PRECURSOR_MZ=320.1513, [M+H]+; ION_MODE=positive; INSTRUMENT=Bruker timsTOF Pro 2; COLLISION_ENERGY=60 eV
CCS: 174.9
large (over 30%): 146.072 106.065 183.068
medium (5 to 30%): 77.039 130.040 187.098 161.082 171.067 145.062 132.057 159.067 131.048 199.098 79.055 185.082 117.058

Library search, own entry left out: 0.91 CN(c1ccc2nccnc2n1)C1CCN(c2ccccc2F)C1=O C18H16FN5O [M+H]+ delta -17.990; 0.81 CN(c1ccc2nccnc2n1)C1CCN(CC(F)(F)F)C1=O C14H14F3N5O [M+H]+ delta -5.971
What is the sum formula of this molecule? C18H17N5O
Fragmentation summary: 187.098 C10H11N4+, 183.068 C10H7N4+, 130.040 C7H4N3+, 106.065 C7H8N+, 77.039 C6H5+
Unsaturation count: 13
Resolved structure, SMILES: CN(c1ccc2nccnc2n1)C1CCN(c2ccccc2)C1=O
Molecule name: 3-[methyl({pyrido[2,3-b]pyrazin-6-yl})amino]-1-phenylpyrrolidin-2-one
